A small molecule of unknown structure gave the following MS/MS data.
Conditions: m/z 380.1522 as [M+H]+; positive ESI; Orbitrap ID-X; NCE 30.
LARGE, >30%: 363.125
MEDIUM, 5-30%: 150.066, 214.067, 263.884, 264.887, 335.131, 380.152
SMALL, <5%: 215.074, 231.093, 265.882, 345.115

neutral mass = 379.1445
precursor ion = C20H19FN5O2+
fragments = 363.125 C20H16FN4O2+, 345.115 C20H14FN4O+, 335.131 C19H16FN4O+, 214.067 C13H9FNO+, 150.066 C7H8N3O+
neutral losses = H3N (ammonia) to 363.125, CH3NO (formamide (or NH3 + CO)) to 335.131
formula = C20H18FN5O2
rdbe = 14
class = Organoheterocyclic compounds > Pyridines and derivatives > Phenylpyridines
groups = lactam, methoxy, aniline nitrogen, benzene ring, pyridine, pyrimidine, aryl fluoride
name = NVP-HSP990
smiles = c1cc(C2Cc3nc(N)nc(C)c3C(=O)N2)c(-c2cccc(OC)n2)cc1F
